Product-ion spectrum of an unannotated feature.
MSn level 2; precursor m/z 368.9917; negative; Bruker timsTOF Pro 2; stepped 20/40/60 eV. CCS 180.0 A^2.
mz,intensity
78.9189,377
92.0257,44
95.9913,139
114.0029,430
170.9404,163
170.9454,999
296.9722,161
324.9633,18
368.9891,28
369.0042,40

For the [M-H]- case the neutral comes to 368.9917 + 1.0073 = 369.9990 Da.
Elemental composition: C14H15BrN2O3S, +0.8 ppm, RDBE 8.
What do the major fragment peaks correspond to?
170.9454 C6H4BrO-, loss of C8H10N2O2S
114.0029 C4H4NOS-, loss of C10H10BrNO2
95.9913 C4H2NS-, loss of C10H12BrNO3
92.0257 C6H4O-, loss of C8H10BrN2O2S
78.9189 Br-, loss of C14H14N2O3S; bromide
Fragment-to-structure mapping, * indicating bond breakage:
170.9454 *Oc1ccc(Br)cc1
114.0029 *c1nc(CO)cs1
92.0257 *Oc1ccc(*)cc1
Verdict: C(NC(=O)C(C)Oc1ccc(Br)cc1)c1nc(CO)cs1 (formula C14H15BrN2O3S).
